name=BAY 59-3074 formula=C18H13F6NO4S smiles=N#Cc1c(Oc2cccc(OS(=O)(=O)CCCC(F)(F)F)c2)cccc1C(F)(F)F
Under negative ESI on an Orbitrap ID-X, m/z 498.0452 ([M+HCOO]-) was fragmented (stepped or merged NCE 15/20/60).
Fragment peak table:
m/z (Th),norm. int.,annotation
44.9979,28,
79.9572,119,O3S-
80.9649,34,HO3S-
170.9930,23,C4H5F2O3S-
186.0167,841,C8H3F3NO-
190.9992,1000,C4H6F3O3S-
234.0529,72,C13H7F3N-
251.0319,20,
278.0424,804,
324.0479,25,
452.0381,96,C18H12F6NO4S-
